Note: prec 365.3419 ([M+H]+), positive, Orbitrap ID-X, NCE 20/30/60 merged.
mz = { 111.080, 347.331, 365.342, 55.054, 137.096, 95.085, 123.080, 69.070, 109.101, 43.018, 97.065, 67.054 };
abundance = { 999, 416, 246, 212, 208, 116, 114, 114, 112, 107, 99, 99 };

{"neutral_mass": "364.3341", "formula": "C24H44O2", "rdbe": "3", "smiles": "CC1=C(CCCCCCCCCCCCCCCO)C(C)(C)CCC1=O", "name": "tCFA15"}
